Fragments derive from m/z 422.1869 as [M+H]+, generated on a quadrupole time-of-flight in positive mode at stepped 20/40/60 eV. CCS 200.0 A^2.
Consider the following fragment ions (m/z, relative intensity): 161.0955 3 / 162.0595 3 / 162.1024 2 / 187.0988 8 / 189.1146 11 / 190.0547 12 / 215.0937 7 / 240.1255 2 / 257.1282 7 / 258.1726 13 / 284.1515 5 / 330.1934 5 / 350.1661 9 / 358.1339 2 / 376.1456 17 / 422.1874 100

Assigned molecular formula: C19H27N5O4S. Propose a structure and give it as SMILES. CCOC(=O)c1cnc2c(c(C)nn2C)c1N1CCN(C2CCS(=O)(=O)C2)CC1.
